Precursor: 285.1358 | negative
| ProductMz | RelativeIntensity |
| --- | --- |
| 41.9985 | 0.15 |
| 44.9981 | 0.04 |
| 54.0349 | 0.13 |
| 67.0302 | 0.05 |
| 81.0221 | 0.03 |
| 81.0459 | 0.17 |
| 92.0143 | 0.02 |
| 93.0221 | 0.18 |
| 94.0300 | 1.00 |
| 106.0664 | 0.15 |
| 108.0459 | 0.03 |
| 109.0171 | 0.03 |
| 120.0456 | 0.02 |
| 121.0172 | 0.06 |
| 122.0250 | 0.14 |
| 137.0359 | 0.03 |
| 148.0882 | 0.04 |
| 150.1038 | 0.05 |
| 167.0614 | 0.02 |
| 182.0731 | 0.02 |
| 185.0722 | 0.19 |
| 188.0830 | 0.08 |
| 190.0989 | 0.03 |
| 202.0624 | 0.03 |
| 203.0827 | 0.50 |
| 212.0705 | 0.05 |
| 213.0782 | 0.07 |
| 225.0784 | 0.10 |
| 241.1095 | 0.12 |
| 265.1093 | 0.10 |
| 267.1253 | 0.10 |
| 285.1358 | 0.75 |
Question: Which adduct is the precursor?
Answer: [M-H]-
Question: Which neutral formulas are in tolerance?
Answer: C15H18N4O2 (+0.4 ppm), C7H20ClFN8O (-0.7 ppm), C10H21F3N4S (-2.9 ppm), C10H18F4N4O (+4.9 ppm); 11 CHNOPSFCl formulas within 5 ppm
Question: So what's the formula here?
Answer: C15H18N4O2
Question: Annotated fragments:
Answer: 203.0827 C11H11N2O2-, 185.0722 C11H9N2O-, 94.0300 C5H4NO-
Question: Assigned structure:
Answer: Cn1nccc1C1CCCCN1C(=O)c1ccc[nH]c1=O
Question: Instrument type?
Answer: Orbitrap ID-X
Question: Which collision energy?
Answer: NCE 45%
